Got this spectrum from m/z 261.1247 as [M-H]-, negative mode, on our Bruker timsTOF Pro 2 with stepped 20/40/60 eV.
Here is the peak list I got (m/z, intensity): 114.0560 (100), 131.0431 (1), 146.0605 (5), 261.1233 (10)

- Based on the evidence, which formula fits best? C14H18N2O3
- What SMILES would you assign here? CC(CC(=O)N1CCCC1C(=O)O)c1ccncc1
- Name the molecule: 1-[3-(pyridin-4-yl)butanoyl]pyrrolidine-2-carboxylic acid
